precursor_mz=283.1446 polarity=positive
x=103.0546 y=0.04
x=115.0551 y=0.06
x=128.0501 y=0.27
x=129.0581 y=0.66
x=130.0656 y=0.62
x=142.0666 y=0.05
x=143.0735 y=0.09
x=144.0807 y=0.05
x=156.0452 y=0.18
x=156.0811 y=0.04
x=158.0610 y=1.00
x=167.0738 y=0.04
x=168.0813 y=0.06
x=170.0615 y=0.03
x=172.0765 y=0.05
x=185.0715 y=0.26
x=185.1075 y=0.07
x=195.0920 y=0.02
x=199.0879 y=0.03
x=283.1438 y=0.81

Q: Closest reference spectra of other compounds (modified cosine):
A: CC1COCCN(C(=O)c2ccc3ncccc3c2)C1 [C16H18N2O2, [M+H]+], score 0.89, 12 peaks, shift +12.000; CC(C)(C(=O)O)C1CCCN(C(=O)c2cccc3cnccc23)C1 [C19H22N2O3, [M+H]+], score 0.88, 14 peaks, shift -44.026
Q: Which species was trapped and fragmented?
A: [M+H]+
Q: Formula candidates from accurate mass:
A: C17H18N2O2 (+1.8 ppm), C14H19FN2O3 (-2.3 ppm), C15H23O3P (-4.1 ppm), C13H24ClFO3 (-8.8 ppm), C10H23FN4S2 (+8.9 ppm); 22 CHNOPSFCl formulas within 10 ppm
Q: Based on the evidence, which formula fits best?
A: C17H18N2O2
Q: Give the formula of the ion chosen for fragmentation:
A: C17H19N2O2+
Q: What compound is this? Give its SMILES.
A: O=C(c1cncc2ccccc12)N1CCOC(C2CC2)C1
Q: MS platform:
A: Bruker timsTOF Pro 2
Q: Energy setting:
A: 40 eV
Q: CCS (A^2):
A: 170.8
